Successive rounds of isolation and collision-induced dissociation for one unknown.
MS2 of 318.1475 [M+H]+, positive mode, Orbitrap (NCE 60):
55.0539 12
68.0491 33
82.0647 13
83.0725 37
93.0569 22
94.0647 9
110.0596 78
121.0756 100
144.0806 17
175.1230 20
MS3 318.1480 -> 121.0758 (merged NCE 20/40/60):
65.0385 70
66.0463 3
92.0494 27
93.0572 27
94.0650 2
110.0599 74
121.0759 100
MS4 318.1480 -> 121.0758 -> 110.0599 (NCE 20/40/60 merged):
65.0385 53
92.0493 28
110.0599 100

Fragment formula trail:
C16H21ClN5+ -(C9H12ClN3)-> C7H9N2+
Elemental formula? C16H20ClN5. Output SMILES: c1(N(C)C2CCN(Cc3ccccn3)CC2)ncc(Cl)cn1. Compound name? 5-chloro-N-methyl-N-{1-[(pyridin-2-yl)methyl]piperidin-4-yl}pyrimidin-2-amine.
